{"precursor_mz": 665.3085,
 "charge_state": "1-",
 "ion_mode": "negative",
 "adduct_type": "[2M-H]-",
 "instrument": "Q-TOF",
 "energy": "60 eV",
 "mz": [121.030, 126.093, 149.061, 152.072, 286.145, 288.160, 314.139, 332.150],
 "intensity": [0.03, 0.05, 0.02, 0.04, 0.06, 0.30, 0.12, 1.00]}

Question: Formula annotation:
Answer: C18H23NO5
Question: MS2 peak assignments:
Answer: 332.150 C18H22NO5-; 314.139 C18H20NO4-; 288.160 C17H22NO3-
Question: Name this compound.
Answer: 3-{[2-(2,3-dihydro-1,4-benzodioxin-6-yl)ethyl]carbamoyl}cyclohexane-1-carboxylic acid
Question: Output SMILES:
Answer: c12cc(CCNC(=O)C3CCCC(C(=O)O)C3)ccc1OCCO2
